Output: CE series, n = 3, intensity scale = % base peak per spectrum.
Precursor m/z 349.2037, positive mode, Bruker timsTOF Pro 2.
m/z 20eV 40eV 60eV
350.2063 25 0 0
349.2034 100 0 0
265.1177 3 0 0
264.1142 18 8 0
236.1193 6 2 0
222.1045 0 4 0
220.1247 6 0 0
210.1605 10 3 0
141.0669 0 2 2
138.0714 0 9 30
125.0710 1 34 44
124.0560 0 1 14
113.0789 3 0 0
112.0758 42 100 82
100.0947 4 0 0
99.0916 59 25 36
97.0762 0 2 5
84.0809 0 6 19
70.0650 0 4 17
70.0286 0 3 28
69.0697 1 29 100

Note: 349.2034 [C18H26FN4O2+] is the top peak at low CE, replaced by 69.0697 [C5H9+] once the energy is high.
adduct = [M+H]+
fragments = 264.1142 C13H15FN3O2+, 210.1605 C11H20N3O+, 125.0710 C6H9N2O+, 124.0560 C7H7FN+, 112.0758 C6H10NO+, 99.0916 C5H11N2+, 84.0809 C5H10N+, 70.0650 C4H8N+
formula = C18H25FN4O2
smiles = O=C(CN1CCN(C(=O)N2CCCCC2)CC1)Nc1ccc(F)cc1
